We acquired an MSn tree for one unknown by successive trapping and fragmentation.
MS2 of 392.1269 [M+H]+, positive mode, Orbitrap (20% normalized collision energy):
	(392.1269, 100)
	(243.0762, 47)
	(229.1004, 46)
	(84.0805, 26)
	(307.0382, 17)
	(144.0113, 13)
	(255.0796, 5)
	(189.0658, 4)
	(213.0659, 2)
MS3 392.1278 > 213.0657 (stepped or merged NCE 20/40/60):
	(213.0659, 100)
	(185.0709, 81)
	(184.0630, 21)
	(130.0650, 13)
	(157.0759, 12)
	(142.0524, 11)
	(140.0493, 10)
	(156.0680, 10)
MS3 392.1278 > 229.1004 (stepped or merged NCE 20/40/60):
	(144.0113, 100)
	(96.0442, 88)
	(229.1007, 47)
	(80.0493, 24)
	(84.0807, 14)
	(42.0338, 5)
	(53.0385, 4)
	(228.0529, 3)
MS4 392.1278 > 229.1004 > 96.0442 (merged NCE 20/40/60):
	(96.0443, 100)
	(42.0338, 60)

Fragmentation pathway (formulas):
C18H22N3O5S+ -(C6H13NO3S)-> C12H9N2O2+
C18H22N3O5S+ -(C8H5NO3)-> C10H17N2O2S+ -(C5H11NOS)-> C5H6NO+
Which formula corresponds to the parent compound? C18H21N3O5S
Give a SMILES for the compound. Cn1cc(S(=O)(=O)N2CCCCC2)cc1C(=O)Nc1ccc2c(c1)OCO2
